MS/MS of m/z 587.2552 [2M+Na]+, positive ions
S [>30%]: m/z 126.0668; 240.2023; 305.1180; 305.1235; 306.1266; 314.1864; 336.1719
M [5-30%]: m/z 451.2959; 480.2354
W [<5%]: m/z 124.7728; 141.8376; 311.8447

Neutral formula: C12H18N4O4. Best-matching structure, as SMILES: COc1cncnc1NC(=O)NCC1(O)CCOCC1. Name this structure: 1-[(4-hydroxyoxan-4-yl)methyl]-3-(5-methoxypyrimidin-4-yl)urea. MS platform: Bruker timsTOF Pro 2. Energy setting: stepped 20/40/60 eV. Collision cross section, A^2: 235.3.
